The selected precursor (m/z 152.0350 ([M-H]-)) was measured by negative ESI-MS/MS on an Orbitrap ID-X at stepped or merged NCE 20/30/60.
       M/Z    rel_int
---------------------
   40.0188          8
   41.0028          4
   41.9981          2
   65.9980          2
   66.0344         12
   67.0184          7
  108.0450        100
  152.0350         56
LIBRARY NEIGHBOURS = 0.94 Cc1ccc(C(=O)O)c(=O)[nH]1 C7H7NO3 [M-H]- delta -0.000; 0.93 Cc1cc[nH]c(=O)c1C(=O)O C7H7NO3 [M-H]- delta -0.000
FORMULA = C7H7NO3
FRAGMENTS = 108.0450 C6H6NO-
NAME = 4-Aminosalicylic acid
SMILES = Nc1ccc(C(=O)O)c(O)c1
